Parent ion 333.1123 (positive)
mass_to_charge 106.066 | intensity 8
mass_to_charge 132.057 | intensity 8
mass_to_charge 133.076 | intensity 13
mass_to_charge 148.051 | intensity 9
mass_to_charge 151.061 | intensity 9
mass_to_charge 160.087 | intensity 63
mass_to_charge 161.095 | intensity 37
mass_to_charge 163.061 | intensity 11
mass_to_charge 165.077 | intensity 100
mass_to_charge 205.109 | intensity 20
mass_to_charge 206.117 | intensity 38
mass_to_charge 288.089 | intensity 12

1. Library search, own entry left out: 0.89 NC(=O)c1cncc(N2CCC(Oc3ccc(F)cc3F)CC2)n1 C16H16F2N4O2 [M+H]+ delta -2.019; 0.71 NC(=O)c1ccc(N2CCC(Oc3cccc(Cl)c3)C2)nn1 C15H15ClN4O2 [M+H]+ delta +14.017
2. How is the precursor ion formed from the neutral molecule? [M+H]+
3. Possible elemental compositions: C16H17ClN4O2 (+3.1 ppm), C13H20F4O3S (-5.7 ppm), C19H13FN4O (-7.0 ppm); 83 CHNOPSFCl formulas within 10 ppm
4. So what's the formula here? C16H17ClN4O2
5. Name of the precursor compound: 6-[4-(2-chlorophenoxy)piperidin-1-yl]pyrazine-2-carboxamide
6. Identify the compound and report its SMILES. NC(=O)c1cncc(N2CCC(Oc3ccccc3Cl)CC2)n1
7. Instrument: Bruker timsTOF Pro 2
8. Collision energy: 40 eV
9. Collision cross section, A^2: 178.2
